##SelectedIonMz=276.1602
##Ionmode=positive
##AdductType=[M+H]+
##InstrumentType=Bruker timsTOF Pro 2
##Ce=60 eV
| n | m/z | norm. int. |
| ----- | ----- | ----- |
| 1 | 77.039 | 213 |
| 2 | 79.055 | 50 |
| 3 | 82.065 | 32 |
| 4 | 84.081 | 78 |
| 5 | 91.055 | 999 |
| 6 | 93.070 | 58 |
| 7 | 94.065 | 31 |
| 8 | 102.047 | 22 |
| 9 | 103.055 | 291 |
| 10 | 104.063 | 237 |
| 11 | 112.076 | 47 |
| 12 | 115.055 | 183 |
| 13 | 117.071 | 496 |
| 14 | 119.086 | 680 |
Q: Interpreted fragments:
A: 119.086 C9H11+; 117.071 C9H9+; 115.055 C9H7+; 104.063 C8H8+; 103.055 C8H7+; 91.055 C7H7+; 84.081 C5H10N+; 77.039 C6H5+
Q: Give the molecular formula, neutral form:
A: C16H21NO3
Q: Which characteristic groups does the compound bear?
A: carboxylic acid, amide, benzene ring, piperidine
Q: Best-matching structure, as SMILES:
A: Cc1cccc(C(C)C(=O)N2CCC(C(=O)O)CC2)c1
